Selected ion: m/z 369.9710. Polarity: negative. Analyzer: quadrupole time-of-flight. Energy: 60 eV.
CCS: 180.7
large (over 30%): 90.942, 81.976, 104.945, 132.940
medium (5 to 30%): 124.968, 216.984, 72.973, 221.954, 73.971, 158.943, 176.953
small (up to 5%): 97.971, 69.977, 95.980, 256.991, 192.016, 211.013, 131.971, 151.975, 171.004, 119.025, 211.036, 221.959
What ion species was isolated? [M-H]-. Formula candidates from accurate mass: C11H9ClF3N3O2S2 (+1.6 ppm), C12H9Cl2F2NO6 (+2.1 ppm), C15H6F4NO2PS (-2.8 ppm), C10H6Cl2F3N5O3 (-4.6 ppm), C11H6ClF4N3O3S (+7.6 ppm); 134 CHNOPSFCl formulas within 10 ppm. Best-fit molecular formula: C11H9ClF3N3O2S2. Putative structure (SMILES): CC(C)(NC(=O)c1snc(O)c1Cl)c1nc(C(F)(F)F)cs1. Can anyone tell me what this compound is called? 4-chloro-3-hydroxy-N-{2-[4-(trifluoromethyl)-1,3-thiazol-2-yl]propan-2-yl}-1,2-thiazole-5-carboxamide.
